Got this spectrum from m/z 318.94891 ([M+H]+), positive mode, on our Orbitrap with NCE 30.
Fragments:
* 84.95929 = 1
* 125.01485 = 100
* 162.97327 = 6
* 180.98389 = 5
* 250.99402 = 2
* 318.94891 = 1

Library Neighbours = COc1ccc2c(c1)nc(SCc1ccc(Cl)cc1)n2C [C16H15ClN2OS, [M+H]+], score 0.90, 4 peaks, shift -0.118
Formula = C10H8ClIN2
Smiles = Clc1ccccc1Cn1cc(I)cn1
